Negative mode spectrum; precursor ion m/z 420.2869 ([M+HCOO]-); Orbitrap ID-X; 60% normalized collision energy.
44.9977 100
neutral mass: 375.2886
formula: C22H37N3O2
smiles: C1CCC(N2CCC(NC(=O)NC3C4CCOC4C34CCCC4)CC2)CC1
